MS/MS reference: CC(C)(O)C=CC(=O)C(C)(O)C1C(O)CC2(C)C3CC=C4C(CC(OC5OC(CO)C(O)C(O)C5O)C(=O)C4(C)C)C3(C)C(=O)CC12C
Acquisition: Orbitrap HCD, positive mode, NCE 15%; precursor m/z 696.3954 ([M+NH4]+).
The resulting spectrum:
- s 30-100%: 481.2949 [C30H41O5+]; 499.3053 [C30H43O6+]
- m 5-30%: 139.0752 [C8H11O2+]; 463.2845 [C30H39O4+]; 517.3157 [C30H45O7+]
- w 0-5%: 180.0866; 343.2250 [C22H31O3+]; 499.2211; 696.3997
